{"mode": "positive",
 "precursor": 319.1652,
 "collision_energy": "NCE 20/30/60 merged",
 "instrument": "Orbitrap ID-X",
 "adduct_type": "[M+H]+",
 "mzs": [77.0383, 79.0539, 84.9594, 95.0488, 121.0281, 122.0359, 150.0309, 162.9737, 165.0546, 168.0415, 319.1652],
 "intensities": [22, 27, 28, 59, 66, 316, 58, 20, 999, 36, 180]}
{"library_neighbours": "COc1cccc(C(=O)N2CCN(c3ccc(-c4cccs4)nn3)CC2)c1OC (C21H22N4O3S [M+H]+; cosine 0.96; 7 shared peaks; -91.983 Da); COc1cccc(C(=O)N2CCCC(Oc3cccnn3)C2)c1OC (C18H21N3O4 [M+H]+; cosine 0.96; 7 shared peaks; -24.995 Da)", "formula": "C17H22N2O4", "smiles": "c1(C(=O)N2CCC3(CC2)CNC(=O)C3)cccc(OC)c1OC"}
